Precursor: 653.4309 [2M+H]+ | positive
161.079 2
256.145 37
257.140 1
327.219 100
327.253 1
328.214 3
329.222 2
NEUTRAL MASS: 326.2107
FORMULA: C19H26N4O
SMILES: Cc1cc(C)n(Cc2ccc(C(=O)NCCN3CCCC3)cc2)n1
NAME: 4-[(3,5-dimethyl-1H-pyrazol-1-yl)methyl]-N-[2-(pyrrolidin-1-yl)ethyl]benzamide
INSTRUMENT: Bruker timsTOF Pro 2
COLLISION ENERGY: 20/40/60 eV combined
CCS: 250.6
